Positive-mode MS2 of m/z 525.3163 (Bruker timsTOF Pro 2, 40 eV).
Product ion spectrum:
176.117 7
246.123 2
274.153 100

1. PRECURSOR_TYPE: [2M+Na]+
2. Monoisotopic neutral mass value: 251.1634
3. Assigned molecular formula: C13H21N3O2
4. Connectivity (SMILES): CC(C)CCn1ccc(NC(=O)C2(O)CCC2)n1
